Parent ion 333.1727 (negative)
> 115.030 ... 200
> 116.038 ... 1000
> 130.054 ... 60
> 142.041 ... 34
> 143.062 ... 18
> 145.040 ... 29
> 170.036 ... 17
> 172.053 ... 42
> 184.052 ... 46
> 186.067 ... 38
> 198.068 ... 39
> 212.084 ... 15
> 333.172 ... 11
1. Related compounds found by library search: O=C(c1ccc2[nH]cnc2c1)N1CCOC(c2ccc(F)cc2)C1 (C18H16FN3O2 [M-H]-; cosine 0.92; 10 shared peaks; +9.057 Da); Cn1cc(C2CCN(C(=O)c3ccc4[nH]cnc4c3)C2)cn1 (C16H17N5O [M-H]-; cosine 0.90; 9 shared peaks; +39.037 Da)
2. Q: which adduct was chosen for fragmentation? [M-H]-
3. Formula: C20H22N4O
4. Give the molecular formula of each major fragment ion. 184.052 C10H6N3O-, 116.038 C7H4N2-, 115.030 C7H3N2-
5. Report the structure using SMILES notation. c12ccc(C(=O)N3CCN(c4cccc(C)c4C)CC3)cc1nc[nH]2
6. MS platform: Bruker timsTOF Pro 2
7. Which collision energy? 60 eV
8. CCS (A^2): 193.2
